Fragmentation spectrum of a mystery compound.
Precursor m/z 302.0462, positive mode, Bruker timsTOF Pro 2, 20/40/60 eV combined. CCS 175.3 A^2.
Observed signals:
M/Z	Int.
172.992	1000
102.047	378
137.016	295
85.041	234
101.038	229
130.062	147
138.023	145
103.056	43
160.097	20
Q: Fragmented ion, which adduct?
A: [M+H]+
Q: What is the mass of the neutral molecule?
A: 301.0385
Q: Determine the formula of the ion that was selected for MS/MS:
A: C12H14Cl2N3O2+
Q: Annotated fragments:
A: 172.992 C8H7Cl2+, 137.016 C8H6Cl+, 102.047 C8H6+, 101.038 C8H5+, 85.041 C3H5N2O+
Q: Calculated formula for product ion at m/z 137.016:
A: C8H6Cl+
Q: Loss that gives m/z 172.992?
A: C4H7N3O2
Q: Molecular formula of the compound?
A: C12H13Cl2N3O2
Q: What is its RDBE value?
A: 7
Q: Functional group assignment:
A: amide; urea; benzene ring; aryl chloride
Q: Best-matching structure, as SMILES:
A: CC(NC(=O)C1CNC(=O)N1)c1ccc(Cl)c(Cl)c1
